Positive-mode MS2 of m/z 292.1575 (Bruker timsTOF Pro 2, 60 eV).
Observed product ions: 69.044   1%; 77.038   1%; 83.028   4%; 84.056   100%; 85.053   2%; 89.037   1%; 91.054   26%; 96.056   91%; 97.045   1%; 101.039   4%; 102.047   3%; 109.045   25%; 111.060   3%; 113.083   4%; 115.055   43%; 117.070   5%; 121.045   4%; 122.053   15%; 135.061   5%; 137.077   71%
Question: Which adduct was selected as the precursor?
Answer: [M+H]+
Question: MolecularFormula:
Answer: C14H18FN5O
Question: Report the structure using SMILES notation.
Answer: Cc1cc(CNC(=O)NCc2ncnn2C)cc(C)c1F
Question: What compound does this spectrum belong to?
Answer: 1-[(4-fluoro-3,5-dimethylphenyl)methyl]-3-[(1-methyl-1H-1,2,4-triazol-5-yl)methyl]urea
